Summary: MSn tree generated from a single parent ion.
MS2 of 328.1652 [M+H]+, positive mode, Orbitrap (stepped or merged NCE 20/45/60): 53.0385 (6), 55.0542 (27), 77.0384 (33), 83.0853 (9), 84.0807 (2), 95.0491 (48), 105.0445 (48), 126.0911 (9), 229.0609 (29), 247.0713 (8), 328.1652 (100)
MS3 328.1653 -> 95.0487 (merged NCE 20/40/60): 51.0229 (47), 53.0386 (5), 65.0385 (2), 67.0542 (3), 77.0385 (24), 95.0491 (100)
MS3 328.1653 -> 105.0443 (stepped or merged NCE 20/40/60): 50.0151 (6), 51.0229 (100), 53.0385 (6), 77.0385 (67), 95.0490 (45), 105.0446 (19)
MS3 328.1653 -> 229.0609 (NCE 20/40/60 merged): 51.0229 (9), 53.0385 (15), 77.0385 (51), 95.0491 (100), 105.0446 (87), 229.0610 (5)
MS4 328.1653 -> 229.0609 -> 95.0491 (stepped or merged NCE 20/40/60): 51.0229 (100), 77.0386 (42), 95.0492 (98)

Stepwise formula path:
C18H22N3O3+ -(C12H15N3O2)-> C6H7O+
C18H22N3O3+ -(C6H13N)-> C12H9N2O3+ -(C6H2N2O2)-> C6H7O+
Question: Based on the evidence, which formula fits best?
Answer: C18H21N3O3
Question: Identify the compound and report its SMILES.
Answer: COc1cc(=O)n(-c2ccccc2)nc1C(=O)N1CCC(C)CC1
